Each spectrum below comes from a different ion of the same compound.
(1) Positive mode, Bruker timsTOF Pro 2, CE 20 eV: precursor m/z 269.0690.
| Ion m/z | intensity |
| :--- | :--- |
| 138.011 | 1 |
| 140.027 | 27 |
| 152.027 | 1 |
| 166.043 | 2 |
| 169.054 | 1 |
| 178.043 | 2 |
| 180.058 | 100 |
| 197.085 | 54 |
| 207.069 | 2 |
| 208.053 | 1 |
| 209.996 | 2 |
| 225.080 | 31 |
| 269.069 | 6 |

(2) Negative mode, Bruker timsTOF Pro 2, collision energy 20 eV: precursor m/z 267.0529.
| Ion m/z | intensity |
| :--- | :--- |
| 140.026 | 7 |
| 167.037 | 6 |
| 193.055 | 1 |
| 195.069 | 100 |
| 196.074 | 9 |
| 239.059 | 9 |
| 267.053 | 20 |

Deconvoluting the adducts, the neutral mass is 268.0617 from 269.0690 as [M+H]+, 268.0602 from 267.0529 as [M-H]-.
formula: C12H13ClN2O3
fragments: from the [M+H]+ precursor, 225.080 C11H14ClN2O+; 197.085 C10H14ClN2+; 180.058 C10H11ClN+; 140.027 C7H7ClN+
smiles: O=C(O)C(=O)NC1CCN(c2ccccc2Cl)C1
